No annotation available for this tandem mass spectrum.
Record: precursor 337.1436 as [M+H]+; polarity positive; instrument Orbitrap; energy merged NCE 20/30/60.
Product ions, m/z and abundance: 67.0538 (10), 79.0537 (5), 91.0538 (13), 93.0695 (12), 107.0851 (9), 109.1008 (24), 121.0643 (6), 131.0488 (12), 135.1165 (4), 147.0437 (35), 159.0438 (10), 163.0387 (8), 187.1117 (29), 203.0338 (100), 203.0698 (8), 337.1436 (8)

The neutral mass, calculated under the [M+H]+ assumption, is 337.1436 - 1.0073 = 336.1363 Da.
Candidates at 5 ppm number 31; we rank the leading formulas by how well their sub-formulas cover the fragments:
C21H20O4 +0.5 ppm, 100%
C14H20N6O2S -1.6 ppm, 100%
C18H21FO5 -2.9 ppm, 100%
C19H22F2OS +1.1 ppm, 84%
C12H22FN4O4P +0.2 ppm, 81%
Tied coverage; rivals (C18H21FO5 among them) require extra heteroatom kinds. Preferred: C21H20O4, +0.5 ppm, RDBE 12.
Major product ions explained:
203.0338 C11H7O4+, loss of C10H14
159.0438 C10H7O2+, loss of C11H14O2
109.1008 C8H13+, loss of C13H8O4
107.0851 C8H11+, loss of C13H10O4
93.0695 C7H9+, loss of C14H12O4
91.0538 C7H7+, loss of C14H14O4
67.0538 C5H7+, loss of C16H14O4
Substructure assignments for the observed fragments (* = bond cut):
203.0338 *Oc1c2ccoc2cc2oc(=O)ccc12
93.0695 *C=CCC(C)=CC*
91.0538 *C=CCC(C)=CC*
67.0538 *C=CC(=C)C
The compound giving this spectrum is Anhydronotoptol, C21H20O4, SMILES C=C(C)C=CCC(C)=CCOc1c2ccoc2cc2oc(=O)ccc12.
Is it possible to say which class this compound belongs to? Phenylpropanoids and polyketides / Coumarins and derivatives
Where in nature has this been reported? Hansenia weberbaueriana, Hansenia forbesii
